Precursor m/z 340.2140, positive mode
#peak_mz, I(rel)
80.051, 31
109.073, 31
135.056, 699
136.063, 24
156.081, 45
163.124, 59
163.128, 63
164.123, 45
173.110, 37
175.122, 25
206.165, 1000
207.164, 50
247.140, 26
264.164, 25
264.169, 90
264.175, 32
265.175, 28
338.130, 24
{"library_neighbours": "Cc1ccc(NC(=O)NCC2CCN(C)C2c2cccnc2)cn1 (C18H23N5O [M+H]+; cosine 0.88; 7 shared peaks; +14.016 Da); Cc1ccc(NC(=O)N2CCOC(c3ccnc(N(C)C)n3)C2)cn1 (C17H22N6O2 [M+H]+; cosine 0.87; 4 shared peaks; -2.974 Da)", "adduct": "[M+H]+", "formula": "C19H25N5O", "fragments": "206.165 C12H20N3+, 163.124 C10H15N2+, 156.081 C11H10N+, 135.056 C7H7N2O+, 80.051 C5H6N+", "groups": "tertiary amine, urea, pyridine, pyrrolidine", "smiles": "c1ncccc1C1C(CN(C)C(=O)Nc2ccc(C)nc2)CCN1C", "instrument": "Bruker timsTOF Pro 2", "collision_energy": "20 eV", "ccs": "186.1"}
